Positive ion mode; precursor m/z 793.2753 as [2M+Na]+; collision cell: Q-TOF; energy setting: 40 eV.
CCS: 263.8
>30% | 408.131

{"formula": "C23H19N3O3"}
